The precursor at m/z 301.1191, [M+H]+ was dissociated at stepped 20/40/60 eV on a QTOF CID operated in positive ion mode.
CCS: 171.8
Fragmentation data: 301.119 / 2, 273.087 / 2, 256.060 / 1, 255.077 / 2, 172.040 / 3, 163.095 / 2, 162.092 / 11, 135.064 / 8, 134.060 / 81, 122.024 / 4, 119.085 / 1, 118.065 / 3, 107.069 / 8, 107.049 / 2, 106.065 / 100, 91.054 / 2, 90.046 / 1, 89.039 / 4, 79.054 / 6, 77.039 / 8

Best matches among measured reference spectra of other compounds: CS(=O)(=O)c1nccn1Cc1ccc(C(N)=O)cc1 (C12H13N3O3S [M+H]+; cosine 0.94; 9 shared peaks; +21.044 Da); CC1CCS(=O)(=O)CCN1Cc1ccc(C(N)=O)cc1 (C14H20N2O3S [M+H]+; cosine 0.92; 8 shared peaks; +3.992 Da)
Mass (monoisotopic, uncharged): 300.1110
Anyone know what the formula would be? C16H16N2O4
Determine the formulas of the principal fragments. 134.060 C8H8NO+, 106.065 C7H8N+, 77.039 C6H5+
Annotated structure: CCOc1ncccc1C(=O)OCc1ccc(C(N)=O)cc1
